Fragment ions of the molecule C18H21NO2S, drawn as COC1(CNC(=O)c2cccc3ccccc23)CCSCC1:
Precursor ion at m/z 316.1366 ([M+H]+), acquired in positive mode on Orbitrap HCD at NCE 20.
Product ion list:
113.042 13
155.049 100
284.111 76
